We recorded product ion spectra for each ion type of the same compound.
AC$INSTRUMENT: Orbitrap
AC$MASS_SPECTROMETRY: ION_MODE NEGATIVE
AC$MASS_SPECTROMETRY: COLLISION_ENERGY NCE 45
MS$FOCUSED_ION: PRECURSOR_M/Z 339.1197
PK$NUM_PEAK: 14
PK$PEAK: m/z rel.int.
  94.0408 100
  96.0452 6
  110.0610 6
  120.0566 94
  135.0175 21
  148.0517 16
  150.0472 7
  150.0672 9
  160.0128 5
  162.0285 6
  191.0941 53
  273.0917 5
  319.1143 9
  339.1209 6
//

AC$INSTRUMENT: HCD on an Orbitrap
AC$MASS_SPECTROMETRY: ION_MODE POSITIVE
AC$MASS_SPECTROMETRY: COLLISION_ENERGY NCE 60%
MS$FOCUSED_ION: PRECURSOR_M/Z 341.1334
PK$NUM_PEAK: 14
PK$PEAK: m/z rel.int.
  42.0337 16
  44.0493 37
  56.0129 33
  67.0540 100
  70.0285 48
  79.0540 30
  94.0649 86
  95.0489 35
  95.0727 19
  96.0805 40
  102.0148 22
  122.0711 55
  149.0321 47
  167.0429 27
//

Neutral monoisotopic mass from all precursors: 340.1270 from 339.1197 as [M-H]-; 340.1261 from 341.1334 as [M+H]+.
{"formula": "C14H15F3N6O", "fragments": "from the [M-H]- precursor, 319.1143 C14H13F2N6O-, 273.0917 C12H10FN6O-, 191.0941 C9H11N4O-", "smiles": "O=C(C1CCc2n[nH]nc2C1)N1CCn2c(cnc2C(F)(F)F)C1"}
